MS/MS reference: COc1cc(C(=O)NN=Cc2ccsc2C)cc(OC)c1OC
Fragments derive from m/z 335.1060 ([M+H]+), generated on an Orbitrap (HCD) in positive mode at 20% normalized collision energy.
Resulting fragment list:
80.0494 (12), 96.0807 (7), 124.0215 (41, C6H6NS+), 167.0273 (26, C7H7N2OS+), 169.0858 (5, C9H13O3+), 194.0812 (7, C10H12NO3+), 195.0652 (99, C10H11O4+), 205.1448 (13), 226.0743 (13), 237.0870 (8, C11H13N2O4+), 317.0952 (3, C16H17N2O3S+), 335.1058 (100, C16H19N2O4S+)
